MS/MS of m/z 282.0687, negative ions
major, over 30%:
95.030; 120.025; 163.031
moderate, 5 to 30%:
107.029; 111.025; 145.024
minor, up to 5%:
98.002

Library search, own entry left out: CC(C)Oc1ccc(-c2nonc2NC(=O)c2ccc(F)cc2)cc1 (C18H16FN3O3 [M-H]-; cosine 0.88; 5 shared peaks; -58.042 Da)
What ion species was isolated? [M-H]-
Mass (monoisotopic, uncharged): 283.0757
Chemical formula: C15H10FN3O2
Interpreted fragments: 120.025 C7H3FN-, 107.029 C7H4F-, 95.030 C6H4F-
Which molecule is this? 4-fluoro-N-(4-phenyl-1,2,5-oxadiazol-3-yl)benzamide
Suggested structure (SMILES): O=C(Nc1nonc1-c1ccccc1)c1ccc(F)cc1
Instrument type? Bruker timsTOF Pro 2
Collision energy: 60 eV
CCS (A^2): 160.6
